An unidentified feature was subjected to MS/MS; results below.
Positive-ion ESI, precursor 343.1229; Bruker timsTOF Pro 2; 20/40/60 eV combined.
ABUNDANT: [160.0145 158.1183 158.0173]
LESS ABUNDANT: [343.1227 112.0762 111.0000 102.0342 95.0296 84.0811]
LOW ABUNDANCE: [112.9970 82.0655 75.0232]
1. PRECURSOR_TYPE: [M+H]+
2. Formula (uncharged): C16H20ClFN2O3
3. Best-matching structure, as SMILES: C1CC(C(=O)OCC)CCN1C(=O)CNc1c(F)cccc1Cl
